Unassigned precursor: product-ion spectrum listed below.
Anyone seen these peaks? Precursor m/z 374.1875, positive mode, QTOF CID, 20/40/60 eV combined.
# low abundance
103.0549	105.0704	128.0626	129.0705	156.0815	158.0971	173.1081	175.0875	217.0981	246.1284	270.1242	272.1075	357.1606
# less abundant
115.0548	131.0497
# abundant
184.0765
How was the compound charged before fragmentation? [M+H]+. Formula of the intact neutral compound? C23H23N3O2. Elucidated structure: C1(=O)CC(c2ccccc2)N(C(=O)c2ccc(-c3ccccc3)n2C)CCN1.
